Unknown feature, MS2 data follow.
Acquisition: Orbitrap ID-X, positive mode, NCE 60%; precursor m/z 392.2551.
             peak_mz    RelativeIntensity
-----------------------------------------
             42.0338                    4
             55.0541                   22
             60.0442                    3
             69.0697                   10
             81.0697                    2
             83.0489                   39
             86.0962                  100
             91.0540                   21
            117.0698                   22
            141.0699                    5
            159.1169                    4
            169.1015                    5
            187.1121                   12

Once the [M+H]+ adduct is accounted for, M = 392.2551 - 1.0073 = 391.2478 Da.
The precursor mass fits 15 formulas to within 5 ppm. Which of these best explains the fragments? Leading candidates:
C14H33N9O2S +0.1 ppm, 81%
C21H33N3O4 +1.8 ppm, 100%
C19H30FN7O -4.5 ppm, 100%
Equal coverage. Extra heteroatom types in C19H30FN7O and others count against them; C21H33N3O4 stands (+1.8 ppm, RDBE 7).
Top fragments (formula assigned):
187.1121 C13H15O+, loss of C8H19N3O3
141.0699 C11H9+, loss of C10H25N3O4
117.0698 C9H9+, loss of C12H25N3O4
91.0540 C7H7+, loss of C14H27N3O4; benzyl/tropylium
86.0962 C5H12N+, loss of C16H22N2O4
69.0697 C5H9+, loss of C16H25N3O4
55.0541 C4H7+, loss of C17H27N3O4
Fragment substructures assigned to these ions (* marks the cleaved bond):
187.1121 *C(=O)C(CCCc1ccccc1)C(*)C
117.0698 *CCCc1ccccc1
91.0540 *Cc1ccccc1
86.0962 *NC(*)C(C)(C)C
In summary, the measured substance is CNC(=O)C(NC(=O)C(CCCc1ccccc1)C(C)N(O)C=O)C(C)(C)C, of composition C21H33N3O4.
Compound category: Hybrid peptides
